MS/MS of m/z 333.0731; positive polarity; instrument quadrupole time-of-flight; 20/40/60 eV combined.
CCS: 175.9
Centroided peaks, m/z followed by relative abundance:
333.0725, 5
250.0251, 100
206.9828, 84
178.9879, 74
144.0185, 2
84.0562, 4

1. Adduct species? [M+H]+
2. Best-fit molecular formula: C13H12ClF3N4O
3. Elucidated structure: Cc1nncn1CCNC(=O)c1cc(Cl)cc(C(F)(F)F)c1
